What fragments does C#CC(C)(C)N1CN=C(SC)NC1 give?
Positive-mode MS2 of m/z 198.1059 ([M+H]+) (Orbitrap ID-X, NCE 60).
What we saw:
MAJOR | 61.010, 74.006
MODERATE | 67.054
MINOR | 46.995, 65.038
